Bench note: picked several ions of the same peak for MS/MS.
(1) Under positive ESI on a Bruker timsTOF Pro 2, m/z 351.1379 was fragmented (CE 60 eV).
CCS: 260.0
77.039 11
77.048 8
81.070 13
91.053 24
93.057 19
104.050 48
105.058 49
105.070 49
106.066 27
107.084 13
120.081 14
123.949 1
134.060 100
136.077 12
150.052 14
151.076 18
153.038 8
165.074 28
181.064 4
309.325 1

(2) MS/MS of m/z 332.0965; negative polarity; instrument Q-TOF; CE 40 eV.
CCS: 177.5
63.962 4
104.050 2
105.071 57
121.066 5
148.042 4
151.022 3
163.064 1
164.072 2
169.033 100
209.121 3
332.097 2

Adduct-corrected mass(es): 333.1041 from 351.1379 as [M+NH4]+, 333.1038 from 332.0965 as [M-H]-.
FORMULA	C17H19NO4S
FRAGMENTS	from the [M-H]- precursor, 169.033 C8H9O2S-, 148.042 C8H6NO2-, 121.066 C8H9O-, 105.071 C8H9-, 63.962 O2S-
SMILES	COC(=O)c1ccc(C)c(NS(=O)(=O)c2ccc(C)cc2C)c1
NAME	methyl 3-(2,4-dimethylbenzenesulfonamido)-4-methylbenzoate
